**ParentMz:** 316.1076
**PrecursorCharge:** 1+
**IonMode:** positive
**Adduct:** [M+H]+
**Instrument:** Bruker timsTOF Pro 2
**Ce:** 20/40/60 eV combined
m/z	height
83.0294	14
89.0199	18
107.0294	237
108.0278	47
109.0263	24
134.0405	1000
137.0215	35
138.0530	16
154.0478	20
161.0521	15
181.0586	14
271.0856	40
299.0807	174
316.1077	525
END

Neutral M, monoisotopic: 315.0995
What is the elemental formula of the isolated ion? C14H14F4N3O+
MS2 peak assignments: 299.0807 C14H11F4N2O+, 271.0856 C13H11F4N2+, 137.0215 C5H4F3O+, 134.0405 C8H5FN+, 107.0294 C7H4F+
What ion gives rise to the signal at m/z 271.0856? C13H11F4N2+
Parent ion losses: H3N (ammonia) to 299.0807; CH3NO (formamide (or NH3 + CO)) to 271.0856
What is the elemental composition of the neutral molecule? C14H13F4N3O
Unsaturation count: 8
Does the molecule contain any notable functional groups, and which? amide, tertiary amine, nitrile, benzene ring, pyrrolidine, trifluoromethyl, aryl fluoride
Q: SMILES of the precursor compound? FC(F)(F)C1CN(Cc2cc(C#N)ccc2F)CC1C(N)=O
